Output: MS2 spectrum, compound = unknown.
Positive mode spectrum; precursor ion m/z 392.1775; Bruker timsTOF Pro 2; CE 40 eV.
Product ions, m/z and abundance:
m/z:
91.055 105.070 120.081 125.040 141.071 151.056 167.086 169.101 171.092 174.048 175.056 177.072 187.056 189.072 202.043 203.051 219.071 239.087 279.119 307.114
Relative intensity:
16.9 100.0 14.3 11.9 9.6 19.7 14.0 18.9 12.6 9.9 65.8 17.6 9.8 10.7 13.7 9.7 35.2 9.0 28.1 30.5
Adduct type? [M+H]+
Calculate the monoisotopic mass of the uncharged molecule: 391.1696
Looking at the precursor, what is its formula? C23H23FN3O2+
For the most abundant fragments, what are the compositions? 307.114 C20H16FO2+; 279.119 C19H16FO+; 219.071 C12H10FNO2+; 175.056 C11H8FO+; 105.070 C8H9+
How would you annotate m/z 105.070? C8H9+
Diagnostic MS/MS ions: 91.055 = benzyl/tropylium
Which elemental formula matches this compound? C23H22FN3O2
What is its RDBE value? 14
Can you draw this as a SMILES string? O=C(NCc1cccc(Cn2ccnc2)c1)C1CC12CCOc1ccc(F)cc12
